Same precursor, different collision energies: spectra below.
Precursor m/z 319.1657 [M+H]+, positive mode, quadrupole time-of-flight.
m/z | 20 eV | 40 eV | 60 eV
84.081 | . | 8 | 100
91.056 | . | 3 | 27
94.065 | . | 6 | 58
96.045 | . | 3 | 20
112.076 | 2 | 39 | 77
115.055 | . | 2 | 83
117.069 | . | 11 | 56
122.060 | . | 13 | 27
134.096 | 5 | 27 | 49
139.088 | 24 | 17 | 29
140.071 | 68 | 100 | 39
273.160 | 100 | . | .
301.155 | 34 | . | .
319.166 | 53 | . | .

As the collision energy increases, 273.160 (C16H21N2O2+) gives way to 84.081 (C5H10N+) as the dominant ion.
formula	C17H22N2O4
smiles	CN1CCC(C(=O)NCC(C)(C(=O)O)c2ccccc2)CC1=O
name	2-methyl-3-[(1-methyl-2-oxopiperidin-4-yl)formamido]-2-phenylpropanoic acid
